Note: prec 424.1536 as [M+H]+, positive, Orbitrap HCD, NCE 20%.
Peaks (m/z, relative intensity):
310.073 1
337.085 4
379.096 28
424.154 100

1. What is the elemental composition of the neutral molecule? C22H22ClN5O2
2. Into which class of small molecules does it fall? Benzodiazepines / 1,4-benzodiazepines
3. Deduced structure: CCNC(=O)CC1N=C(c2ccc(Cl)cc2)c2cc(OC)ccc2-n2c(C)nnc21
